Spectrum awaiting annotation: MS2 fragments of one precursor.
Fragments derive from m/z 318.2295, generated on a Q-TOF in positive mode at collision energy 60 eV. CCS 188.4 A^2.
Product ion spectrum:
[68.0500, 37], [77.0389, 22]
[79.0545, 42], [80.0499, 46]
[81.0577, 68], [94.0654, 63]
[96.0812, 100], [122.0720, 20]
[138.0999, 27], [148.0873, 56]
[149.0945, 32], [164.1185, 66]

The [M+H]+ assignment implies a neutral mass of 318.2295 - 1.0073 = 317.2222 Da.
Filtering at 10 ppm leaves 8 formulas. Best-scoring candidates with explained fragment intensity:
C14H28FN5O2 -1.5 ppm, 83%
C17H27N5O +2.1 ppm, 83%
C15H32N3O2P -3.1 ppm, 73%
C14H31N5OS -8.5 ppm, 73%
Result: C17H27N5O (+2.1 ppm, RDBE 7). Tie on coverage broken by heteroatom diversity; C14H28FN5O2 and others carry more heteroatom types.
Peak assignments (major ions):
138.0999 C7H12N3+, loss of C10H16N2O
94.0654 C6H8N+, loss of C11H20N4O
81.0577 C5H7N+, loss of C12H21N4O
80.0499 C5H6N+, loss of C12H22N4O
68.0500 C4H6N+, loss of C13H22N4O
Hence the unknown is CC(C)c1nc2n(n1)CC(NCc1ncc(C(C)(C)C)o1)CC2, corresponding to C17H27N5O.
